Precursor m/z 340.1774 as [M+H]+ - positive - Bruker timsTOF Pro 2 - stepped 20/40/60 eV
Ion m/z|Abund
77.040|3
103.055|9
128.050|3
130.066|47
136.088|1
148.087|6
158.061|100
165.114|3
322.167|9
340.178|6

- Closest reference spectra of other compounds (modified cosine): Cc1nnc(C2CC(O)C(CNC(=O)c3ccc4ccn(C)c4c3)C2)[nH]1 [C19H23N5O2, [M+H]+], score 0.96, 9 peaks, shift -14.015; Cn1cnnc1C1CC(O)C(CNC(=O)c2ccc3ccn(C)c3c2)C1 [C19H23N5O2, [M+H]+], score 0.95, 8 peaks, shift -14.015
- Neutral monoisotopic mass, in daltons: 339.1695
- Candidate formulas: C18H21N5O2 (+1.8 ppm), C14H26FNO7 (+2.3 ppm), C18H29NOS2 (+3.1 ppm), C15H25ClF3N3 (+3.6 ppm), C15H27F2NO3S (+6.3 ppm); 33 CHNOPSFCl formulas within 10 ppm
- Candidate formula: C18H21N5O2
- Annotated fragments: 322.167 C18H20N5O+; 158.061 C10H8NO+; 148.087 C8H10N3+; 130.066 C9H8N+; 77.040 C6H5+
- Losses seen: H2O (water) to 322.167
- Top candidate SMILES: Cn1ccc2c(C(=O)NCC3CC(c4nnc[nH]4)CC3O)cccc21
